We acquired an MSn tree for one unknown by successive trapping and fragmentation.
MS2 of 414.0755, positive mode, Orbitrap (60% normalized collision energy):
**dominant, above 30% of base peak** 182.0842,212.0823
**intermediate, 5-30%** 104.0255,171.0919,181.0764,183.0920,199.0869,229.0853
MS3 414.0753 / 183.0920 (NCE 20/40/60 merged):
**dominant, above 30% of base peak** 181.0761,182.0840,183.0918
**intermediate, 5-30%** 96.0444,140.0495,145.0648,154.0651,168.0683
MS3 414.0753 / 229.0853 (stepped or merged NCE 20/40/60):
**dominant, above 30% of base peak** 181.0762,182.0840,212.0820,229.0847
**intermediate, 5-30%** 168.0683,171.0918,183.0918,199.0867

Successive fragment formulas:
C19H16N3O6S+, minus C7H5NO6S gives C12H11N2+
1. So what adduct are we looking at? [M+H]+
2. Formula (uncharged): C19H15N3O6S
3. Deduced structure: Cc1cc([N+](=O)[O-])c(NS(=O)(=O)c2cccc(C(=O)O)c2)cc1-c1cccnc1
4. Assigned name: Alofanib
